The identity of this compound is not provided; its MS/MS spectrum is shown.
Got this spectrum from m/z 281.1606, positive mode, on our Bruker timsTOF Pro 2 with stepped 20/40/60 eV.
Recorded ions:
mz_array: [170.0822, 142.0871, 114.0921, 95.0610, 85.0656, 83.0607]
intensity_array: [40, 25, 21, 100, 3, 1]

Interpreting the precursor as [M+H]+ gives M = 281.1606 - 1.0073, i.e. 280.1533 Da.
Formula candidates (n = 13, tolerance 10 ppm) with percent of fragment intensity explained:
C11H22F2N4S 0.0 ppm, 74%
C13H20N4O3 -0.8 ppm, 100%
C10H21FN4O4 -4.9 ppm, 100%
C9H16N10O +8.8 ppm, 66%
C11H17FN8 -9.6 ppm, 74%
Result: C13H20N4O3 (-0.8 ppm, RDBE 6). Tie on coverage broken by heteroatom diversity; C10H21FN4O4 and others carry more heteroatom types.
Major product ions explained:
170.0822 C8H12NO3+, loss of C5H9N3
142.0871 C7H12NO2+, loss of C6H9N3O
114.0921 C6H12NO+, loss of C7H9N3O2
95.0610 C5H7N2+, loss of C8H14N2O3
Our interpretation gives 2-(3-hydroxy-2-oxoazepan-1-yl)-N-[(1-methyl-1H-pyrazol-4-yl)methyl]acetamide (C13H20N4O3): Cn1cc(CNC(=O)CN2CCCCC(O)C2=O)cn1
